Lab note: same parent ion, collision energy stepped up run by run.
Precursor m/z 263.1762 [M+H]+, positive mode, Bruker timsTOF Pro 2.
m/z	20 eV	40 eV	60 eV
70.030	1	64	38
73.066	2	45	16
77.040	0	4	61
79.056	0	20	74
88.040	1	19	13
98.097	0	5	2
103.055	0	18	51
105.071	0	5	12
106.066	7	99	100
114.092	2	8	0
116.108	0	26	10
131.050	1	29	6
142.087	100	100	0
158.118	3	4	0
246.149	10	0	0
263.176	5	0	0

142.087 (C7H12NO2+) dominates at low energy and 106.066 (C7H8N+) at high energy.
{"fragments": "246.149 C15H20NO2+; 142.087 C7H12NO2+; 131.050 C9H7O+; 116.108 C6H14NO+; 106.066 C7H8N+; 105.071 C8H9+; 103.055 C8H7+; 88.040 C3H6NO2+", "formula": "C15H22N2O2", "smiles": "CC1(C)CN(C(=O)CC(N)c2ccccc2)CCO1", "name": "3-amino-1-(2,2-dimethylmorpholin-4-yl)-3-phenylpropan-1-one"}
